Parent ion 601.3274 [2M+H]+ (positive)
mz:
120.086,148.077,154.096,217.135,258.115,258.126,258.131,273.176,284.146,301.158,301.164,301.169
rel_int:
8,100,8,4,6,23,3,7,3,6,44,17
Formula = C16H20N4O2
Fragments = 301.164 C16H21N4O2+; 258.126 C14H16N3O2+; 154.096 C7H12N3O+; 148.077 C9H10NO+
Smiles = N1CCOc2ccccc2C1C(=O)N(CC)c1cnn(C)c1
Instrument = Bruker timsTOF Pro 2
Collision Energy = 40 eV
Ccs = 238.9
